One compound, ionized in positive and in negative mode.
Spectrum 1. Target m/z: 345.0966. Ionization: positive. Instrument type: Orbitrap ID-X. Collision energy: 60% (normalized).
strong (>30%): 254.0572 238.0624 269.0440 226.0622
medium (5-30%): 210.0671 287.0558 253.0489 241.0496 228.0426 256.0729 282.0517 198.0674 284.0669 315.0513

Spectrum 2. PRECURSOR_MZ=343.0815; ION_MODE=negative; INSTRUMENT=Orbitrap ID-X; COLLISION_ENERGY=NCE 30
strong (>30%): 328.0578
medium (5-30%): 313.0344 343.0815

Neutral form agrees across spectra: 344.0893 from 345.0966 as [M+H]+, 344.0888 from 343.0815 as [M-H]-.
- Give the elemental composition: C18H16O7
- Label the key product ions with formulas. from the [M-H]- precursor, 328.0578 C17H12O7-, 313.0344 C16H9O7-
- Chemotaxonomic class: Anthracenes
- Structure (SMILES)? COc1cc2c(c(O)c1OC)C(=O)c1c(cc(C)c(O)c1OC)C2=O
- Compound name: Obtusin
